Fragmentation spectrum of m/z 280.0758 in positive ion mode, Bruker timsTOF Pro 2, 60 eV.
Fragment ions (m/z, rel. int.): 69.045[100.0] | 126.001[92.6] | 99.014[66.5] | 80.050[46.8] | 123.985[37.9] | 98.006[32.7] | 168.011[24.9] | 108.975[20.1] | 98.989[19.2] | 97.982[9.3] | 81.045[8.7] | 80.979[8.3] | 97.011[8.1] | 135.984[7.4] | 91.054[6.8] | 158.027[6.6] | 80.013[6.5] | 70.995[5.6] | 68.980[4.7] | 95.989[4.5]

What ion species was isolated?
[M+H]+
Give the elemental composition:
C12H13N3O3S
SMILES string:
COC(=O)c1csc(NC(=O)CCn2cccn2)c1
